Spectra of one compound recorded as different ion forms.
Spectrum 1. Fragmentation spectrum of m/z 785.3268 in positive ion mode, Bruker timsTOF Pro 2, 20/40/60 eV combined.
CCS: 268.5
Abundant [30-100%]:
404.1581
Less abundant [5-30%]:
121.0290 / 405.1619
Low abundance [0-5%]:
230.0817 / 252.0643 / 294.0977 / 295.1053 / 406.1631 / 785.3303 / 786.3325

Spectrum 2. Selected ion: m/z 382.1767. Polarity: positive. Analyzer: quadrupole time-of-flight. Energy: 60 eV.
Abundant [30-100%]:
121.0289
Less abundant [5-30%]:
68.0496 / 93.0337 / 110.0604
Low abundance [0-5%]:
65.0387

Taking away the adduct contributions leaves 381.1688 from 785.3268 as [2M+Na]+, 381.1694 from 382.1767 as [M+H]+.
What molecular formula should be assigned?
C21H23N3O4
Note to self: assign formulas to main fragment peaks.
from the [M+H]+ precursor, 121.0289 C7H5O2+; 110.0604 C6H8NO+; 93.0337 C6H5O+; 68.0496 C4H6N+; 65.0387 C5H5+
Which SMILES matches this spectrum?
Cc1cc(C2CCCN2C(=O)c2ccc(OCc3c(C)noc3C)cc2)no1
